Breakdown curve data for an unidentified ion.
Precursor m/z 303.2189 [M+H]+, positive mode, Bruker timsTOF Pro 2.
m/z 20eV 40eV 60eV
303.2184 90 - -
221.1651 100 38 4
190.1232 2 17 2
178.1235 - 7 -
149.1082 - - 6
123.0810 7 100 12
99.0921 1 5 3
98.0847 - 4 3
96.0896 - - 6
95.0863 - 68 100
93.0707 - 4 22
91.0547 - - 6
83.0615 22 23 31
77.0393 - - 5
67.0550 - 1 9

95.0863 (C7H11+) becomes the base peak at high energy, while 221.1651 (C13H21N2O+) holds that role at low energy.
FRAGMENTS: 221.1651 C13H21N2O+, 190.1232 C12H16NO+, 123.0810 C8H11O+, 95.0863 C7H11+, 93.0707 C7H9+, 83.0615 C4H7N2+
FORMULA: C17H26N4O
SMILES: C1CN(C(=O)C2=CCCCCC2)CC(c2nccn2C)N1C
